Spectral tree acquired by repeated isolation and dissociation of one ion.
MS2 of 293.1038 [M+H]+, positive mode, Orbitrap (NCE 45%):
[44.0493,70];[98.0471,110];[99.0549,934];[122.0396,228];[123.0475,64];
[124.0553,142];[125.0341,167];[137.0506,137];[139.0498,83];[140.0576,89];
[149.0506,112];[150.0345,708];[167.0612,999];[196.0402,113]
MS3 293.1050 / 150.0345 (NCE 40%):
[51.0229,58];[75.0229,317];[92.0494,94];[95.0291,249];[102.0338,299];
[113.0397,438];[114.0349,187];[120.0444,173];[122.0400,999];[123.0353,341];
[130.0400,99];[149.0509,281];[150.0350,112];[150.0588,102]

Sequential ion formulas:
C13H14FN4O3+, minus C5H9N3O2 gives C8H5FNO+
1. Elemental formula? C13H13FN4O3
2. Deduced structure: Cc1cc(NC(=O)CNc2ccc(F)c(C(N)=O)c2)no1
